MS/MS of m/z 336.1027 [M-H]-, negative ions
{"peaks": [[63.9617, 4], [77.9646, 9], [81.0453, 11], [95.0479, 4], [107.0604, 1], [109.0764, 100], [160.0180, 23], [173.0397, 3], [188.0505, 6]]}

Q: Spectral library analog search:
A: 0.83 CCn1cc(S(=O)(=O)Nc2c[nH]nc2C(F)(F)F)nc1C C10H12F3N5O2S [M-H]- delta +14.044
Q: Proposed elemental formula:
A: C15H19N3O4S
Q: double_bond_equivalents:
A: 8
Q: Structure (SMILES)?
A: CCn1cc(S(=O)(=O)NC(Cc2ccccc2)C(=O)O)nc1C
Q: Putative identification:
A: (2R)-2-(1-ethyl-2-methyl-1H-imidazole-4-sulfonamido)-3-phenylpropanoic acid
Q: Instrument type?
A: Bruker timsTOF Pro 2
Q: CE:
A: 60 eV
Q: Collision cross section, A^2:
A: 192.9
